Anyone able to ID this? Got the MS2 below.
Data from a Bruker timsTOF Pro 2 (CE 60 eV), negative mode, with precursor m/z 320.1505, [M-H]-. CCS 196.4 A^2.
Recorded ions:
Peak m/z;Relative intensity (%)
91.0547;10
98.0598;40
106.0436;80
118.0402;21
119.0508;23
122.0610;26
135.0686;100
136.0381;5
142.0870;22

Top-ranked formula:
C17H23NO5
Deduced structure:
COc1cc(C(=O)O)ccc1CCNC(=O)C1CCOC(C)C1
